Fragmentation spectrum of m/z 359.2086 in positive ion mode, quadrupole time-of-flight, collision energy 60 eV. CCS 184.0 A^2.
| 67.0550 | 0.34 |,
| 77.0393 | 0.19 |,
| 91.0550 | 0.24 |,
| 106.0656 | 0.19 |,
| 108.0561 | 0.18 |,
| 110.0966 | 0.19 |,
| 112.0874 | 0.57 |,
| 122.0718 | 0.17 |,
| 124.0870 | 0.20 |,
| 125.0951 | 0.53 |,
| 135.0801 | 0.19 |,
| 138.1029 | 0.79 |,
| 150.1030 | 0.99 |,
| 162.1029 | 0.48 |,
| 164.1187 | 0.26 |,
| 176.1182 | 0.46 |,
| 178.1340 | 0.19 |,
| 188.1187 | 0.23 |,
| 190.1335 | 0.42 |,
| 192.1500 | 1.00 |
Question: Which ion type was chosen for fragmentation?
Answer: [M+H]+
Question: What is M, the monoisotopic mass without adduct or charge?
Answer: 358.2005
Question: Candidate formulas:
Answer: C17H31N2O4P (-2.3 ppm), C19H26N4O3 (+2.3 ppm), C16H30ClF3N2O (+4.0 ppm); 44 CHNOPSFCl formulas within 10 ppm
Question: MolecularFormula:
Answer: C19H26N4O3
Question: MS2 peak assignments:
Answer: 192.1500 C11H18N3+, 162.1029 C9H12N3+, 150.1030 C8H12N3+, 138.1029 C7H12N3+, 112.0874 C5H10N3+
Question: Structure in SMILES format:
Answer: CC(C)c1n[nH]c(C2CN(C(=O)C3(C(=O)O)CC=CC3)CC2C2CC2)n1
